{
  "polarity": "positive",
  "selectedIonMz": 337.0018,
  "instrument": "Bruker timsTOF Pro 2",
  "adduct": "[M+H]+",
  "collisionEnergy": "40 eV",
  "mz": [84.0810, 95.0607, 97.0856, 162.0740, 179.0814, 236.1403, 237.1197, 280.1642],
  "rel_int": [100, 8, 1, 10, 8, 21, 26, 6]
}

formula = C11H14BrFN2O2S
name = 2-bromo-4-fluoro-N-(piperidin-4-yl)benzene-1-sulfonamide
smiles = O=S(=O)(NC1CCNCC1)c1ccc(F)cc1Br
